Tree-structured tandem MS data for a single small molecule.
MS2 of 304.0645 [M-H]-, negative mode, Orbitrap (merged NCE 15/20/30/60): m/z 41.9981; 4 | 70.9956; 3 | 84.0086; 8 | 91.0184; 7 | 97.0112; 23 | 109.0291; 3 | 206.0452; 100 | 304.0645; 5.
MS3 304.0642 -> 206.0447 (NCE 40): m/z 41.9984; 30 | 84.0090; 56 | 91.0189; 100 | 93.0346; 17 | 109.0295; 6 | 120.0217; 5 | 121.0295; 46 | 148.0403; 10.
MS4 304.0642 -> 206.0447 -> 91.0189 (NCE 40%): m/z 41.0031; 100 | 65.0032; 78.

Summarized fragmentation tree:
C15H14NO4S- -(C5H6S)-> C10H8NO4- -(C4H5NO3)-> C6H3O-
- What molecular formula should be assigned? C15H15NO4S
- Report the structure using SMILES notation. Cc1ccsc1C(O)CNC(=O)c1ccc2c(c1)OCO2
